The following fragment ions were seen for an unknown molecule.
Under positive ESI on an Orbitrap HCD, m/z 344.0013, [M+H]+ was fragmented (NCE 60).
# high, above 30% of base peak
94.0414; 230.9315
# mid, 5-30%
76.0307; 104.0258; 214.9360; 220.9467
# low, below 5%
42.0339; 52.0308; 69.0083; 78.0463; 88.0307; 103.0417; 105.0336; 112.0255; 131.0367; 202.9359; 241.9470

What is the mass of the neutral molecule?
342.9930
What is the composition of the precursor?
C10H11IN5O+
Marker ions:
105.0336 = benzoyl
Formula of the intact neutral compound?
C10H10IN5O
Rings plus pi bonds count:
8
Present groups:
amide; benzene ring
Structure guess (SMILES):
CCn1nnc(NC(=O)c2ccccc2I)n1
